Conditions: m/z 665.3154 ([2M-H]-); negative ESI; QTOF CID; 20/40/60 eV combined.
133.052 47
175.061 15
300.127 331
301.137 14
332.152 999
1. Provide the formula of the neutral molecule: C16H20FN5O2
2. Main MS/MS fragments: 332.152 C16H19FN5O2-, 133.052 C6H5N4-
3. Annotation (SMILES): COC1CN(CC(=O)NCc2ccccc2F)CC1c1c[nH]nn1
